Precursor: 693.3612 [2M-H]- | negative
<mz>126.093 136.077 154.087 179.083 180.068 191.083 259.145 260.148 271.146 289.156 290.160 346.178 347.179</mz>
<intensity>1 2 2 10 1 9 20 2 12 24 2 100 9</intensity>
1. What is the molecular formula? C18H25N3O4
2. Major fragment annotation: 346.178 C18H24N3O4-; 289.156 C16H21N2O3-; 259.145 C15H19N2O2-
3. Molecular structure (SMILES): CNC(=O)C12CCOCC1CN(C(=O)c1cc(O)nc(C(C)C)c1)C2
4. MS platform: Bruker timsTOF Pro 2
5. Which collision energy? 60 eV
6. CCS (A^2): 258.9
